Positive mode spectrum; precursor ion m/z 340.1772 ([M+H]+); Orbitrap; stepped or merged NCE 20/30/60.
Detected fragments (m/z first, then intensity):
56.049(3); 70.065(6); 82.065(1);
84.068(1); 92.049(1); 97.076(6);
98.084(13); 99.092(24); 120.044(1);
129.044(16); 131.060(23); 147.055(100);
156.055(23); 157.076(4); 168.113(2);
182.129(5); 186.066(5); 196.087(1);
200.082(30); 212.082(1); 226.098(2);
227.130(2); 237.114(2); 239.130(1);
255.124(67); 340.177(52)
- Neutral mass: 339.1695
- The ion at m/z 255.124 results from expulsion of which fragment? C4H7NO
- Deduce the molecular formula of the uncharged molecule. C18H21N5O2
- Which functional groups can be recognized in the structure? amide, tertiary amine, pyridine, piperazine
- Candidate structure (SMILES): C=CCNC(=O)CN1CCN(C(=O)c2nccc3cccnc23)CC1
